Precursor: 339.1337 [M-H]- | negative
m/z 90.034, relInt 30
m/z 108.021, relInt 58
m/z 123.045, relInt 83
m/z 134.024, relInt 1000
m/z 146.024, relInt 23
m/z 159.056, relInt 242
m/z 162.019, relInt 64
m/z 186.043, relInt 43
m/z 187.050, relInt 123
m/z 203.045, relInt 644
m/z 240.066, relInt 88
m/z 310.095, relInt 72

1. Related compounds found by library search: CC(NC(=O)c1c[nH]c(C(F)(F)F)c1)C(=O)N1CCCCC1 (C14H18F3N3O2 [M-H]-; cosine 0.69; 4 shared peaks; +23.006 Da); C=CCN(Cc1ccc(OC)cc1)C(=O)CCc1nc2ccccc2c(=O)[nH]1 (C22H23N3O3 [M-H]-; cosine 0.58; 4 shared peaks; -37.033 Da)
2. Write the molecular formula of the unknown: C19H20N2O4
3. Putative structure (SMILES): c1cc(OC)cc(Oc2c(-c3ccc(OCC)cc3O)n[nH]c2C)c1
4. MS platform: Orbitrap ID-X
5. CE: NCE 60%
